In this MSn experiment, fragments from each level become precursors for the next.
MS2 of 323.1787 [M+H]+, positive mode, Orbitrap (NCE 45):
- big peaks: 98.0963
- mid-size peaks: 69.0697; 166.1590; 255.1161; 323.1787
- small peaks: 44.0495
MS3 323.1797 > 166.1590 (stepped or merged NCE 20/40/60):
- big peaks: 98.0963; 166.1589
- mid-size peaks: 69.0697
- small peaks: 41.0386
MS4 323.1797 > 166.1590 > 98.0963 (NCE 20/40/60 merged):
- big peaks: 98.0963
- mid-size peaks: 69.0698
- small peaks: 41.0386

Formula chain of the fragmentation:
C17H27N2O2S+ -(C6H7NO2S)-> C11H20N+ -(C5H8)-> C6H12N+
Question: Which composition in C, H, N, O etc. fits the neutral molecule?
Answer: C17H26N2O2S
Question: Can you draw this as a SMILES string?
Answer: O=S(=O)(NCC1CCN(C2CCCC2)CC1)c1ccccc1
